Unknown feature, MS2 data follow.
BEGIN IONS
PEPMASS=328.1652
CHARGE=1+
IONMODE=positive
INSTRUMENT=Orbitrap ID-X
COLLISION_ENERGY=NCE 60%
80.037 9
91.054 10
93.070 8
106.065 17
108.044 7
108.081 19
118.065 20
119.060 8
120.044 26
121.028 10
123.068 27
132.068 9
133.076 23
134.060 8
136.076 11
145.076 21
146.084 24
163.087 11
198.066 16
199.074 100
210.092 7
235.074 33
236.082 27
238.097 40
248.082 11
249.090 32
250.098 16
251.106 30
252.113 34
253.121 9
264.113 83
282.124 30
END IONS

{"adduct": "[M+H]+", "formula": "C18H21N3O3", "smiles": "CCOc1ccccc1NC(=O)c1cc(C2CCOCC2)ncn1", "name": "N-(2-Ethoxyphenyl)-6-(oxan-4-yl)pyrimidine-4-carboxamide"}
